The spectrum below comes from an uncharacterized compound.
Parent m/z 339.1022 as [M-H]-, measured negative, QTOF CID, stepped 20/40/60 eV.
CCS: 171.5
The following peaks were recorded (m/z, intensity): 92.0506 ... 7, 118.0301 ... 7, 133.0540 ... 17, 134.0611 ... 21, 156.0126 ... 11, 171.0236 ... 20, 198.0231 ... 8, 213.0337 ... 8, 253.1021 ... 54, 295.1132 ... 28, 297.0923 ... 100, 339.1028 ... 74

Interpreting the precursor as [M-H]- gives M = 339.1022 + 1.0073, i.e. 340.1095 Da.
Of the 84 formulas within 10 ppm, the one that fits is C15H20N2O5S (+0.5 ppm, RDBE 7).
Fragment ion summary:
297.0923 C13H17N2O4S-, loss of ketene (C2H2O)
295.1132 C14H19N2O3S-, loss of carbon dioxide (CO2)
253.1021 C12H17N2O2S-, loss of C3H2O3
171.0236 C6H7N2O2S-, loss of C9H12O3
134.0611 C8H8NO-, loss of C7H11NO4S
Compound: C1CCC(CCC(=O)O)N1S(=O)(=O)c1ccc(NC(C)=O)cc1; Formula: C15H20N2O5S
